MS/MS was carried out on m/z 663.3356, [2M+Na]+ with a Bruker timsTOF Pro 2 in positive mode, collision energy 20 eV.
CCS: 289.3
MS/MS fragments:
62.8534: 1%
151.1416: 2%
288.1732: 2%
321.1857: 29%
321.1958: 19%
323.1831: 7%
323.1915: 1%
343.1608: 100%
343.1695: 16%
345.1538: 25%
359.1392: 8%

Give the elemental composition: C17H24N2O4
Unsaturation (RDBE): 7
